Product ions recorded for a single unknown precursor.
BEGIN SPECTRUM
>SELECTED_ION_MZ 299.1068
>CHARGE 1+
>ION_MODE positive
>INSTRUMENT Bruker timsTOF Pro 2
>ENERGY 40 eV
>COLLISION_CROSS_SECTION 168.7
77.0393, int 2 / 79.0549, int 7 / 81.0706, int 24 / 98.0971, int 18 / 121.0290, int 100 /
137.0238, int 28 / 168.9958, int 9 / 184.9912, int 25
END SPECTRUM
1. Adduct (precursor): [M+H]+
2. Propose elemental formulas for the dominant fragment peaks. 184.9912 C7H5O4S+; 121.0290 C7H5O2+; 81.0706 C6H9+
3. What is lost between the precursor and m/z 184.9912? C6H14N2
4. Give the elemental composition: C13H18N2O4S
5. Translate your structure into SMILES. NC1CCCCC1NS(=O)(=O)c1ccc2c(c1)OCO2
